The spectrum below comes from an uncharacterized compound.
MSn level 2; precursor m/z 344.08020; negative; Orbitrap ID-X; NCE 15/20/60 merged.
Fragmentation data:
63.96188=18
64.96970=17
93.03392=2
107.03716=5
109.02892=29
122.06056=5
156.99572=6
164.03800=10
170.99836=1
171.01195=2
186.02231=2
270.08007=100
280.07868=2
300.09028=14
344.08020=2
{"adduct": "[M-H]-", "formula": "C14H19NO7S", "smiles": "COc1cc(S(=O)(=O)NC2CCCOC2)cc(C(=O)O)c1OC"}
